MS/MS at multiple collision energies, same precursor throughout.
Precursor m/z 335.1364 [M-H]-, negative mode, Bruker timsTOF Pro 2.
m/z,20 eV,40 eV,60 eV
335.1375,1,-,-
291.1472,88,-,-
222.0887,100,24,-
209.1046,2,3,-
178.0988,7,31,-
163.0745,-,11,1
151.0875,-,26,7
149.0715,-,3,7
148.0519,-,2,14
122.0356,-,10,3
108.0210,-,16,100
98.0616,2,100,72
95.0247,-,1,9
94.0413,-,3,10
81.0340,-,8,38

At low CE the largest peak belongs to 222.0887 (C10H12N3O3-); by high CE, 108.0210 (C4H2N3O-) is largest.
fragments	291.1472 C14H19N4O3-, 222.0887 C10H12N3O3-, 178.0988 C9H12N3O-, 148.0519 C7H6N3O-, 122.0356 C5H4N3O-, 108.0210 C4H2N3O-, 98.0616 C5H8NO-, 81.0340 C5H5O-
formula	C15H20N4O5
smiles	O=C(Cn1cc(NC(=O)C2(C(=O)O)CCC2)cn1)N1CCOCC1
